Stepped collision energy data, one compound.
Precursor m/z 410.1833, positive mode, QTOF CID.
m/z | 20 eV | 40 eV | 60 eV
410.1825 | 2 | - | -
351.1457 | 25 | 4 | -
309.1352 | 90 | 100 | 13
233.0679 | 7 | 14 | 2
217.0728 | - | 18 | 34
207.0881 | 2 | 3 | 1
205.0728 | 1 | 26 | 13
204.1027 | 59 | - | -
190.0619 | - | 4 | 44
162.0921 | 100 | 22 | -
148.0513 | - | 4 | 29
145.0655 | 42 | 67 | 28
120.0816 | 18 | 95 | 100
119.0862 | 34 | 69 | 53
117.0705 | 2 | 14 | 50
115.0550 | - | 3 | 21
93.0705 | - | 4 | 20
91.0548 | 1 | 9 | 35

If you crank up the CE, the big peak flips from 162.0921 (C10H12NO+) to 120.0816 (C8H10N+).
1. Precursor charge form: [M+H]+
2. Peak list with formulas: 351.1457 C19H19N4O3+; 309.1352 C17H17N4O2+; 233.0679 C10H9N4O3+; 217.0728 C10H9N4O2+; 205.0728 C9H9N4O2+; 204.1027 C12H14NO2+; 190.0619 C9H8N3O2+; 162.0921 C10H12NO+
3. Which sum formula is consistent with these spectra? C21H23N5O4
4. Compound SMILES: CC(=O)NC(CC(=O)Nc1cnc2c(c1)c(=O)n(C)c(=O)n2C)c1ccc(C)cc1
5. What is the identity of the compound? N-{1,3-dimethyl-2,4-dioxo-1H,2H,3H,4H-pyrido[2,3-d]pyrimidin-6-yl}-3-acetamido-3-(4-methylphenyl)propanamide
